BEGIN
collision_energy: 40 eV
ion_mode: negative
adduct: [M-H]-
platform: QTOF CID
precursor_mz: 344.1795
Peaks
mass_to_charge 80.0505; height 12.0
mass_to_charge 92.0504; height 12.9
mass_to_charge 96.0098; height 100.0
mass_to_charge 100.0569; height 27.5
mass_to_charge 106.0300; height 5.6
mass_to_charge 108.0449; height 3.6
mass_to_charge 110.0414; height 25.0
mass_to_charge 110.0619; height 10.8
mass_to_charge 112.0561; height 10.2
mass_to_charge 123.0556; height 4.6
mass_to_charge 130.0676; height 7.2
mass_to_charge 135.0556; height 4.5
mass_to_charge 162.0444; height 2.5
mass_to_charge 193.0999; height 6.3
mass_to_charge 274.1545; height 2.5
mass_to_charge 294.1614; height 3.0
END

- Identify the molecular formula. C16H25F2N3O3
- Proposed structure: CCC(CC)c1cc(CNC(=O)N2CCC(F)(F)C(CO)C2)on1
